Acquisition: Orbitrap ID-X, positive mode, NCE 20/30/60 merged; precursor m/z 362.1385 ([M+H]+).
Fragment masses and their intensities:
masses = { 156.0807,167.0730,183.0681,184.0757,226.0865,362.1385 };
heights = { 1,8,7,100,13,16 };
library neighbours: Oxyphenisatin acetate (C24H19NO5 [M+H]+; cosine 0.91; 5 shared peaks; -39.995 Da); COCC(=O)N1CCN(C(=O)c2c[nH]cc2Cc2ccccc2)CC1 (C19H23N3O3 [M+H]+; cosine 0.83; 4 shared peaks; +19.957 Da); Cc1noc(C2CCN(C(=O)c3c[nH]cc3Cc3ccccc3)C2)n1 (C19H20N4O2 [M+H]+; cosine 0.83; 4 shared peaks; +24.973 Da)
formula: C22H19NO4
fragments: 226.0865 C14H12NO2+, 184.0757 C12H10NO+, 183.0681 C12H9NO+, 167.0730 C12H9N+
groups: ester, benzene ring, pyridine
smiles: CC(=O)Oc1ccc(C(c2ccc(OC(C)=O)cc2)c2ccccn2)cc1
name: bisacodyl
